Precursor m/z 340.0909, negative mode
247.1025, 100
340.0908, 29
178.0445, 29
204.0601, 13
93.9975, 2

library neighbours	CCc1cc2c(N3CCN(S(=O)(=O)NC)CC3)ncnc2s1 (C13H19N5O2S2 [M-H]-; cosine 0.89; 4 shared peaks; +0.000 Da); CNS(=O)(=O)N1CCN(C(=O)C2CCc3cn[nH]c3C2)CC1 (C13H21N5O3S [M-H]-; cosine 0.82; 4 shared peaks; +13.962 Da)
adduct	[M-H]-
formula	C13H19N5O2S2
groups	sulfonamide; piperazine; thiophene; pyrimidine
smiles	CNS(=O)(=O)N1CCN(c2nc(C)nc3scc(C)c23)CC1
instrument	Bruker timsTOF Pro 2
collision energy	20/40/60 eV combined
ccs	183.2
